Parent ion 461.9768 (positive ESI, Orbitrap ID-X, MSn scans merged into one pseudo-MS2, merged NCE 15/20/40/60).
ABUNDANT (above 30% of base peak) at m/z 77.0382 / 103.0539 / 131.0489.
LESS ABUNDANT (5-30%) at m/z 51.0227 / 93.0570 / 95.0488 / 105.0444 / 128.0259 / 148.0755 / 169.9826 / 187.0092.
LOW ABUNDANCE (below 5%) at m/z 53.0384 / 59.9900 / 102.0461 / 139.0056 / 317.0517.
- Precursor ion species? [M+H]+
- Neutral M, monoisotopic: 460.9690
- Elemental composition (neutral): C18H15Cl4N3OS
- Identify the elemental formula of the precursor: C18H16Cl4N3OS+
- Name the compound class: Phenylpropanoids and polyketides > Cinnamic acids and derivatives > Cinnamic acid amides
- Output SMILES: O=C(C=Cc1ccccc1)NC(NC(=S)Nc1ccc(Cl)cc1)C(Cl)(Cl)Cl
